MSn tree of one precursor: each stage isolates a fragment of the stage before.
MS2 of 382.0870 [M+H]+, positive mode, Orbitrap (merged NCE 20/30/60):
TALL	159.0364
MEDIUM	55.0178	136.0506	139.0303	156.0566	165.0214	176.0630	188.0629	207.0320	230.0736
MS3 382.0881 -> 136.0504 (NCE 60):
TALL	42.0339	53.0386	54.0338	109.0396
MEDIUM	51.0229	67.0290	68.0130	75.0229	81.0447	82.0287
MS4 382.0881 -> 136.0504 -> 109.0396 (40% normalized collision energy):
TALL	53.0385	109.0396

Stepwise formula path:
C16H15ClF2N5O2+ -(C10H9ClF2N2O)-> C6H6N3O+ -(CHN)-> C5H5N2O+
FORMULA: C16H14ClF2N5O2
SMILES: Cn1cc(C(=O)NCCc2nc(-c3ccc(Cl)cc3)no2)c(C(F)F)n1
